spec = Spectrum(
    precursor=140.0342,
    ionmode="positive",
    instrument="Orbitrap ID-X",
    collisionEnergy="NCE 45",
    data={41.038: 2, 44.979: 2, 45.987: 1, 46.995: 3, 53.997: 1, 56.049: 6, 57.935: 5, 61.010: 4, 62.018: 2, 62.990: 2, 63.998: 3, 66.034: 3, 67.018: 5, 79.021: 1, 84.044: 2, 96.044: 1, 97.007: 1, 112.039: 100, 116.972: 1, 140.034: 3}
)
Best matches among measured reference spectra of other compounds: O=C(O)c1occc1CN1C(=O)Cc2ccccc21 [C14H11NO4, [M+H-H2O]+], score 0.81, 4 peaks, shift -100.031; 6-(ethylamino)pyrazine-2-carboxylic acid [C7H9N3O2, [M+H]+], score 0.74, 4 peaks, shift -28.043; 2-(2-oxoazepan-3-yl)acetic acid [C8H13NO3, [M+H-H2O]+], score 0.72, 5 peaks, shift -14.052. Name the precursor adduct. [M+H]+. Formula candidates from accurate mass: C6H5NO3 (-0.1 ppm), C4H7F2NS (+1.4 ppm). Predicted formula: C6H5NO3. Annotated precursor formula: C6H6NO3+.
